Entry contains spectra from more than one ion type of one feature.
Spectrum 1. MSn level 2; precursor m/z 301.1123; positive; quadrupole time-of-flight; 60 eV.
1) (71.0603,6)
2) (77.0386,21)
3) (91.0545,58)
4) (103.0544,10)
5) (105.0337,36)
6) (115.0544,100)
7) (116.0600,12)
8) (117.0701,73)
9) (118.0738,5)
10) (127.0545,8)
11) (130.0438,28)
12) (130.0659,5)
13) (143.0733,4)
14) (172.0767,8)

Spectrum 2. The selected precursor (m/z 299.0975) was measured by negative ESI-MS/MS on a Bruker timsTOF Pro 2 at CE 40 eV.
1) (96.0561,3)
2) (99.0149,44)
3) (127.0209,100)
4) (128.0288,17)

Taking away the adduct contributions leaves 300.1050 from 301.1123 as [M+H]+; 300.1048 from 299.0975 as [M-H]-.
formula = C15H16N4OS
fragments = from the [M+H]+ precursor, 172.0767 C11H10NO+, 143.0733 C10H9N+, 130.0659 C9H8N+, 130.0438 C4H8N3S+, 77.0386 C6H5+
smiles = CCc1nnc(SC(C)c2ncc(-c3ccccc3)o2)[nH]1
